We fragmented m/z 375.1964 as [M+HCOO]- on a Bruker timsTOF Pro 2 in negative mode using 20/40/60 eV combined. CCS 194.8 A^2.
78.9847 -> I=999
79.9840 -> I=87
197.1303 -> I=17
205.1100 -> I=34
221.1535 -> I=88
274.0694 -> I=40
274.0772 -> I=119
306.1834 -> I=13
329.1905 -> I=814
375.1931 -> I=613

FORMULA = C16H30N2O3S
FRAGMENTS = 329.1905 C16H29N2O3S-, 78.9847 CH3O2S-
NAME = 3-methanesulfonyl-N-{[4-(propan-2-yl)cyclohexyl]methyl}pyrrolidine-1-carboxamide
SMILES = CC(C)C1CCC(CNC(=O)N2CCC(S(C)(=O)=O)C2)CC1
